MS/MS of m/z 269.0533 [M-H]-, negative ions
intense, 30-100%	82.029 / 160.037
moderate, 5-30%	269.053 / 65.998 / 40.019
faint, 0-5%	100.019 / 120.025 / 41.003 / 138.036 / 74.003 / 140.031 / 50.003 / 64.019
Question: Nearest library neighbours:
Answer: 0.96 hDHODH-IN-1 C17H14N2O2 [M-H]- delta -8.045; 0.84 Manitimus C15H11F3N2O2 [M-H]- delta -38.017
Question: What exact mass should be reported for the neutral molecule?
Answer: 270.0616
Question: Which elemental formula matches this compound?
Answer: C12H9F3N2O2
Question: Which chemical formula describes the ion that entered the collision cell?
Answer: C12H8F3N2O2-
Question: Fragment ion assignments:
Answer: 160.037 C7H5F3N-; 100.019 C7H2N-; 82.029 C4H4NO-; 65.998 C3NO-; 40.019 C2H2N-
Question: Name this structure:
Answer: leflunomide
Question: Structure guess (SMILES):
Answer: Cc1oncc1C(=O)Nc1ccc(C(F)(F)F)cc1
Question: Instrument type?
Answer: Orbitrap ID-X, MSn scans merged into one pseudo-MS2
Question: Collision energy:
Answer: NCE 20/30/40/60 merged
